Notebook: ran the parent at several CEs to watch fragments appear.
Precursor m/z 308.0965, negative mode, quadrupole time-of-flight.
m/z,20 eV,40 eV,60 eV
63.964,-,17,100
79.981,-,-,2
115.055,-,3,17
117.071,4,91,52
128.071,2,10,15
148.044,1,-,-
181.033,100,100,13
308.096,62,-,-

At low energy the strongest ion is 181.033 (C9H9O2S-), but at high energy 63.964 (O2S-) outgrows it.
adduct: [M-H]-
fragments: 181.033 C9H9O2S-; 128.071 C6H10NO2-; 117.071 C9H9-; 115.055 C9H7-; 63.964 O2S-
formula: C15H19NO4S
smiles: C(=O)(O)C1CCC(C)N1S(=O)(=O)C1CC1c1ccccc1
